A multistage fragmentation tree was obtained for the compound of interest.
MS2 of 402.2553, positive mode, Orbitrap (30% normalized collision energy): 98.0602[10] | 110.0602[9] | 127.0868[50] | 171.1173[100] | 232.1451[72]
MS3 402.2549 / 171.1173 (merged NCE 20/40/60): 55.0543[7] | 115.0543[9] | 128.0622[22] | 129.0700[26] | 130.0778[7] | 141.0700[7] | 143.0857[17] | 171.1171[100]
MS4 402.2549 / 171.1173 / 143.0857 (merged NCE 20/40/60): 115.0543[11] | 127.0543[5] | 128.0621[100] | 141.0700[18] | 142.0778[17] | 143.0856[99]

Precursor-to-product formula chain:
C26H32N3O+, minus C13H17N3O gives C13H15+, minus C2H4 gives C11H11+
Ionization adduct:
[M+H]+
Formula:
C26H31N3O
Name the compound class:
Imidazolidines
Give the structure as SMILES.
O=C1NCN(c2ccccc2)C12CCN(C1CCC3CCCc4cccc1c43)CC2
